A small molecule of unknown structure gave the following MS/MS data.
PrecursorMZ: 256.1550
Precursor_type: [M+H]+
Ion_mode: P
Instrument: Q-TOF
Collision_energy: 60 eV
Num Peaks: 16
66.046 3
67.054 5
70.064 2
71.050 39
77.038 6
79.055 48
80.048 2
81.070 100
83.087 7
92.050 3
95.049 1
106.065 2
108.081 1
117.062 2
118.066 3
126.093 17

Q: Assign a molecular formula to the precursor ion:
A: C13H22NO4+
Q: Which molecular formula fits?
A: C13H21NO4
Q: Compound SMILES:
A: O=C(CC1CCCO1)NC1CCC(C(=O)O)CC1
